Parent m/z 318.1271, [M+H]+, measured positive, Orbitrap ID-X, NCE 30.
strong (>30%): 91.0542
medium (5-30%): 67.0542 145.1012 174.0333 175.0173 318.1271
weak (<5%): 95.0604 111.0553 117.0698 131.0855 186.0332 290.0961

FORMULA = C16H19N3O2S
GROUPS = aniline nitrogen, sulfonamide, benzene ring, pyridine
SMILES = NS(=O)(=O)c1cccnc1NCC1(c2ccccc2)CCC1
